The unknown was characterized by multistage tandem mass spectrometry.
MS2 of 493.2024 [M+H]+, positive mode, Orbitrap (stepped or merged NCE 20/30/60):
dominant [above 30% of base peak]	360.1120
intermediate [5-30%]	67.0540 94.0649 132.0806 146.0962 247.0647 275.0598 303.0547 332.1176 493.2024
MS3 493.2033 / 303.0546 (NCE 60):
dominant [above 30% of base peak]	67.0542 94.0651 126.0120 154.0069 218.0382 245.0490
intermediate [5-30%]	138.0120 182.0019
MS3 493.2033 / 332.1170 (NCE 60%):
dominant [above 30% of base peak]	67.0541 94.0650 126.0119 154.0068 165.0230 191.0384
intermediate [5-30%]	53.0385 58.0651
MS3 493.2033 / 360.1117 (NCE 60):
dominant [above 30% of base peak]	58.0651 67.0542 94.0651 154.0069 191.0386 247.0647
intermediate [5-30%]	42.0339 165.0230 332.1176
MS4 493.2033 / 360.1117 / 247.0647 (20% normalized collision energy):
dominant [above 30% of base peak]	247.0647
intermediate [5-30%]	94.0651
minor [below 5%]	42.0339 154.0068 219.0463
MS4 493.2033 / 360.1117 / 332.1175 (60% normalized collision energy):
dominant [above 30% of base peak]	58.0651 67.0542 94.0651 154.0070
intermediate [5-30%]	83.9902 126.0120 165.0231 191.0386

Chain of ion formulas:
C25H29N6O3S+, minus C12H18N2 gives C13H11N4O3S+
C25H29N6O3S+, minus C10H11NO gives C15H18N5O2S+
C25H29N6O3S+, minus C9H11N gives C16H18N5O3S+, minus C5H7NO2 gives C11H11N4OS+
C25H29N6O3S+, minus C9H11N gives C16H18N5O3S+, minus CO gives C15H18N5O2S+
1. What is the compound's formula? C25H28N6O3S
2. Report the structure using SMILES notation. O=C(NC1CC1)C1CCCN(c2nc3ncn(CC(=O)N4CCc5ccccc5C4)c(=O)c3s2)C1
